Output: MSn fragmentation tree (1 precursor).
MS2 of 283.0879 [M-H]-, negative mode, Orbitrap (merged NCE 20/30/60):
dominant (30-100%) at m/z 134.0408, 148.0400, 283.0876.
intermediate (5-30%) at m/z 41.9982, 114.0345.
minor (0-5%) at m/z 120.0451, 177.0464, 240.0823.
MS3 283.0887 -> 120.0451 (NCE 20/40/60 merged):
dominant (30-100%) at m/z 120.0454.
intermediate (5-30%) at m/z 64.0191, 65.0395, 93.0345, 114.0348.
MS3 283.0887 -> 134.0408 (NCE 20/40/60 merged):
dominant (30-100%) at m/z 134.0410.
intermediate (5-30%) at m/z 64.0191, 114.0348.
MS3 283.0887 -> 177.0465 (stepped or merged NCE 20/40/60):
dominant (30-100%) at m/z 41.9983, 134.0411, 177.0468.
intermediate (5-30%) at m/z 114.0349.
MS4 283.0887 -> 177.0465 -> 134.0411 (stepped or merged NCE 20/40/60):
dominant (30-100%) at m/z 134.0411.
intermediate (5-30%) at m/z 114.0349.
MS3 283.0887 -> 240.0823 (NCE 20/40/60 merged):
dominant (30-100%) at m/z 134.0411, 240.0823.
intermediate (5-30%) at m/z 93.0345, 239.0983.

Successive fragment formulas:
C16H12FN2O2- -(C9H6FNO)-> C7H6NO-
C16H12FN2O2- -(C8H7NO2)-> C8H5FN-
C16H12FN2O2- -(C7H6O)-> C9H6FN2O- -(CHNO)-> C8H5FN-
C16H12FN2O2- -(CHNO)-> C15H11FNO-
Elemental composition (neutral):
C16H13FN2O2
SMILES:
O=C(NCc1cccc(O)c1)c1cc2cc(F)ccc2[nH]1
